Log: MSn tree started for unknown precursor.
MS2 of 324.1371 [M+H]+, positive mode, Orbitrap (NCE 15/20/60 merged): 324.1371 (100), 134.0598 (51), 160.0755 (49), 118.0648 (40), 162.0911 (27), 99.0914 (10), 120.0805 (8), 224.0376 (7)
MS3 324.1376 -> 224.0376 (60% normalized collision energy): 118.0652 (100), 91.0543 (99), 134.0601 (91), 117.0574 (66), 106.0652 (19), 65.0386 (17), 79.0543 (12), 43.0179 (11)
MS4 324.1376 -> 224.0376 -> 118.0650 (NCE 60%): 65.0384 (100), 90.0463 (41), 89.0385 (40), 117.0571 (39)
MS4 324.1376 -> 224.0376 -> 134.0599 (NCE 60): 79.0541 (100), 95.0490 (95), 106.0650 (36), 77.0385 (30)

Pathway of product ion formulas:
C15H22N3O3S+ -(C5H12N2)-> C10H10NO3S+ -(C2H2O3S)-> C8H8N+
C15H22N3O3S+ -(C5H12N2)-> C10H10NO3S+ -(C2H2O2S)-> C8H8NO+
{"formula": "C15H21N3O3S", "smiles": "CC(=O)N1CCc2cc(S(=O)(=O)N3CCCNCC3)ccc21"}
